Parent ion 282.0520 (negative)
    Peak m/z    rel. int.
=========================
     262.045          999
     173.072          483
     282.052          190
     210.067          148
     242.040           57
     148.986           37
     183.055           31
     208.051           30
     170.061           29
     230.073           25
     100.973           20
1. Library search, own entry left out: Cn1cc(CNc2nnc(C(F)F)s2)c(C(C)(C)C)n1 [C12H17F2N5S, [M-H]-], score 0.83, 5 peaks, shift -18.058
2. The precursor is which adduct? [M-H]-
3. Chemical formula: C12H11F2N3OS
4. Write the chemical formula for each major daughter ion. 262.045 C12H9FN3OS-, 242.040 C12H8N3OS-
5. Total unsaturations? 8
6. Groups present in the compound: benzene ring
7. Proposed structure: FC(F)c1nnc(NCc2ccc3c(c2)CCO3)s1
8. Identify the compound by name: 5-(difluoromethyl)-N-[(2,3-dihydro-1-benzofuran-5-yl)methyl]-1,3,4-thiadiazol-2-amine
9. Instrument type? Bruker timsTOF Pro 2
10. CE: stepped 20/40/60 eV
11. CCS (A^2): 164.8
